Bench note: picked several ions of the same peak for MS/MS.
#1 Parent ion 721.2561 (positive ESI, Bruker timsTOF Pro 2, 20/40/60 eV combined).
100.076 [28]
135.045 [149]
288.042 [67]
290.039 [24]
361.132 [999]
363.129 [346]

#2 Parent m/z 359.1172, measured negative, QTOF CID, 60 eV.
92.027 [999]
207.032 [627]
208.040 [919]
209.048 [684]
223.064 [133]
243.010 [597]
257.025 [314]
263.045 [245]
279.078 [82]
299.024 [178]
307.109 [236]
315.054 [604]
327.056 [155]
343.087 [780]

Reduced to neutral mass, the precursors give 360.1244 from 721.2561 as [2M+H]+, 360.1245 from 359.1172 as [M-H]-.
Formula: C19H21ClN2O3
Fragments: from the [M-H]- precursor, 343.087 C18H16ClN2O3-; 315.054 C16H12ClN2O3-; 209.048 C10H10ClN2O-; 208.040 C13H6NO2-; 207.032 C10H8ClN2O-
Smiles: CCN(CC)C(=O)c1ccc(NC(=O)c2ccc(OC)cc2)cc1Cl
Name: 2-chloro-N,N-diethyl-4-(4-methoxybenzamido)benzamide
